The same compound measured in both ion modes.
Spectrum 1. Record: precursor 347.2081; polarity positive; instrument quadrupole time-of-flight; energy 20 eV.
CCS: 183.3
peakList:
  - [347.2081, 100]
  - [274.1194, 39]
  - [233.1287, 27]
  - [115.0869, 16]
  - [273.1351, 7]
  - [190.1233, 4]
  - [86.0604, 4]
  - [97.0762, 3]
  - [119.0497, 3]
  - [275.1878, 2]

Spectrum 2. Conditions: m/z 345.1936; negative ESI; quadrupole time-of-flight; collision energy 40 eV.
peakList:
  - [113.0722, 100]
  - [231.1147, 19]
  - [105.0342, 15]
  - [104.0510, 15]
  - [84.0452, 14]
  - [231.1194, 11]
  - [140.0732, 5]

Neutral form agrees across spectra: 346.2008 from 347.2081 as [M+H]+; 346.2009 from 345.1936 as [M-H]-.
Elemental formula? C18H26N4O3. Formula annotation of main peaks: from the [M+H]+ precursor, 274.1194 C14H16N3O3+, 273.1351 C14H17N4O2+, 233.1287 C13H17N2O2+, 190.1233 C12H16NO+, 115.0869 C5H11N2O+. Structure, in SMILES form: C1CN(C(=O)NCc2cccc(C(=O)NC(C)CC)c2)CCNC1=O.
